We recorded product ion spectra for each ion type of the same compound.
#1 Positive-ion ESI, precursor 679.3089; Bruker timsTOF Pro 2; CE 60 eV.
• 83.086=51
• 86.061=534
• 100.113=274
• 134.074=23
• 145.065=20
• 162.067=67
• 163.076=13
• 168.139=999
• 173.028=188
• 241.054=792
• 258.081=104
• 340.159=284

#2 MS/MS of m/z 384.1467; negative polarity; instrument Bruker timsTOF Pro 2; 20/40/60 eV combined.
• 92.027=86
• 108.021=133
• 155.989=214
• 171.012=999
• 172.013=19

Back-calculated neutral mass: 339.1508 from 679.3089 as [2M+H]+; 339.1485 from 384.1467 as [M+HCOO]-.
What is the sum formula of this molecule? C17H25NO4S
Note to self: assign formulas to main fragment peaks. from the [M+HCOO]- precursor, 171.012 C7H7O3S-; 108.021 C6H4O2-; 92.027 C6H4O-
Give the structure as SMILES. CS(=O)(=O)c1ccc(OCCCC(=O)NC2CCCCC2)cc1
